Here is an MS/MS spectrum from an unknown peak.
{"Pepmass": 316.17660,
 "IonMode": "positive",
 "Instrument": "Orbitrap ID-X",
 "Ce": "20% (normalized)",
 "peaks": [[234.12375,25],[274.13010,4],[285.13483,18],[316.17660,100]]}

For [M+H]+ the neutral molecule weighs 316.17660 - 1.0073 = 315.1693.
Mass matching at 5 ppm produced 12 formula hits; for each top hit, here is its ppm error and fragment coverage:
C12H26FNO7 0.0 ppm, 47%
C16H21N5O2 -0.6 ppm, 100%
C16H29NOS2 +0.8 ppm, 47%
C13H25ClF3N3 +1.3 ppm, 47%
C8H23ClFN9O -1.6 ppm, 47%
Peak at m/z 234.12375: consistent with C12H16N3O2+ from C16H21N5O2, impossible for C12H26FNO7.
Formula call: C16H21N5O2 | -0.6 ppm | RDBE 9
Annotated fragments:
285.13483 C15H17N4O2+, loss of CH5N
274.13010 C13H16N5O2+, loss of C3H6
234.12375 C12H16N3O2+, loss of C4H6N2
These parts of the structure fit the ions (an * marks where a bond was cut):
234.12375 *C1CC2CCC(C1)N2c1cc(=O)n(C)c(=O)[nH]1
Match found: C16H21N5O2 / Cc1cnn(C2CC3CCC(C2)N3c2cc(=O)n(C)c(=O)[nH]2)c1
